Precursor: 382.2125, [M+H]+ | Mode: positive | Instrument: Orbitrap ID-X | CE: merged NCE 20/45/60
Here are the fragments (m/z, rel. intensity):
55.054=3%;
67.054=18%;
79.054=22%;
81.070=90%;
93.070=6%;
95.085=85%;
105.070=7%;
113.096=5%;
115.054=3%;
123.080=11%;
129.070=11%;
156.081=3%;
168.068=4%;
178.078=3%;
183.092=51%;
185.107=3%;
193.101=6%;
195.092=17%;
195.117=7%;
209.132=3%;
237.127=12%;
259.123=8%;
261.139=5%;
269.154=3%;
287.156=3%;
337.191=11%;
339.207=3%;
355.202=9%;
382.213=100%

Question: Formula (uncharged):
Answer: C22H27N3O3
Question: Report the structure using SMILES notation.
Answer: COC(=O)CC1CCC(c2ccc(-c3nc(C(N)=O)c(C)nc3C)cc2)CC1
